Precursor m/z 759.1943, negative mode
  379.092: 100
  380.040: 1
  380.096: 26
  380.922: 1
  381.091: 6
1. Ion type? [2M-H]-
2. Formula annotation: C18H18F2N2O3S
3. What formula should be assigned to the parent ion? C36H35F4N4O6S2-
4. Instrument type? Bruker timsTOF Pro 2
5. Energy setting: 40 eV
6. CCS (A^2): 256.0
